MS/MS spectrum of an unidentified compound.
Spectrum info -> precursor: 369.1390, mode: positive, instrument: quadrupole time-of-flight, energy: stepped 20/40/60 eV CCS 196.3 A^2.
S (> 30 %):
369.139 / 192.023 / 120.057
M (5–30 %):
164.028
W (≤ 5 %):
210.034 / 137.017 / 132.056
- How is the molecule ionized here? [M+H]+
- From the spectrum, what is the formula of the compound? C19H20N4O2S
- Top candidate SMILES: Cn1cc(-c2nc(C(=O)N3CCC(c4ccc(O)cc4)CC3)cs2)cn1
- State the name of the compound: 4-{1-[2-(1-methyl-1H-pyrazol-4-yl)-1,3-thiazole-4-carbonyl]piperidin-4-yl}phenol
